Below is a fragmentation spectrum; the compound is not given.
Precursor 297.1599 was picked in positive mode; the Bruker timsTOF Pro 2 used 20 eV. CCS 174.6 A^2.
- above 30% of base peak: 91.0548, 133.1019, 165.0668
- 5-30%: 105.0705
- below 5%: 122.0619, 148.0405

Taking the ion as [M+H]+, the neutral mass is 297.1599 - 1.0073 = 296.1526 Da.
10 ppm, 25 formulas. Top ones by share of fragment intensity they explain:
C18H20N2O2 +0.5 ppm, 100%
C11H20N8S -1.8 ppm, 100%
C13H21ClN6 +3.4 ppm, 100%
No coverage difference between C18H20N2O2 and C11H20N8S was observed; formula = C18H20N2O2 (+0.5 ppm, RDBE 10).
The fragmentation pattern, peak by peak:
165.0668 C8H9N2O2+, loss of C10H12
148.0405 C8H6NO2+, loss of C10H15N
133.1019 C10H13+, loss of C8H8N2O2
91.0548 C7H7+, loss of C11H14N2O2; benzyl/tropylium
Spectrum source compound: CC(C)C(NC(=O)c1ccc(C(N)=O)cc1)c1ccccc1, C18H20N2O2.
